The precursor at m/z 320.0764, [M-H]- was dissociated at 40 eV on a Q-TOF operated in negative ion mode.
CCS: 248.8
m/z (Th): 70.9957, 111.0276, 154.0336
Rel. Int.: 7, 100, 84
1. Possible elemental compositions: C16H16FNO3S (+0.6 ppm), C11H19F4NOS2 (-2.3 ppm), C16H14ClF2N3 (-2.4 ppm), C14H15F4NOS (+8.2 ppm); 64 CHNOPSFCl formulas within 10 ppm
2. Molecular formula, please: C16H16FNO3S
3. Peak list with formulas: 154.0336 C7H8NOS-, 111.0276 C6H7S-
4. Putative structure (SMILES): Cc1cc(C)c(C(=O)NCC(C(=O)O)c2ccc(F)cc2)s1
